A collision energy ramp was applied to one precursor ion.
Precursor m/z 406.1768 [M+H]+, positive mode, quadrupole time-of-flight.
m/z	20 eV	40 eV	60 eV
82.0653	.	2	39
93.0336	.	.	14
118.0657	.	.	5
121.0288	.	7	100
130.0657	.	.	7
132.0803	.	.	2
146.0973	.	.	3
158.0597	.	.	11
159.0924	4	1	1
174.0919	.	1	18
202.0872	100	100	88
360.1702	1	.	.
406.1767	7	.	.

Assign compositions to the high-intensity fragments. 202.0872 C12H12NO2+; 174.0919 C11H12NO+; 158.0597 C10H8NO+; 82.0653 C5H8N+. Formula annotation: C23H23N3O4. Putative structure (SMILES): O=C(NC(Cc1c[nH]c2ccccc12)C(=O)O)c1ccc(N2CCCCC2=O)cc1.
